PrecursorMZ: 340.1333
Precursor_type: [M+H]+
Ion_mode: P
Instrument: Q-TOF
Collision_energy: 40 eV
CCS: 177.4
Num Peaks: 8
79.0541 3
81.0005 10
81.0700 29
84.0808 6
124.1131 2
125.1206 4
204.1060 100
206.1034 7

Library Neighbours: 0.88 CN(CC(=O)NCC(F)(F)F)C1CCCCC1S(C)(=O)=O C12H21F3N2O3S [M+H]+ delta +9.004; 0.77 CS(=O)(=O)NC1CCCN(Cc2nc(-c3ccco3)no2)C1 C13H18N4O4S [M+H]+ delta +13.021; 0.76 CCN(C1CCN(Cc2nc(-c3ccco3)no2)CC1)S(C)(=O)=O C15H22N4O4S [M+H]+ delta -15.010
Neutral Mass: 339.1253
Candidate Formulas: C15H18F5NO2 (+0.7 ppm), C15H21N3O4S (+2.2 ppm), C14H24Cl2FN3O (-6.0 ppm); 60 CHNOPSFCl formulas within 10 ppm
Formula: C15H21N3O4S
Precursor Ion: C15H22N3O4S+
Smiles: CN(Cc1nc(-c2ccoc2)no1)C1CCCCC1S(C)(=O)=O
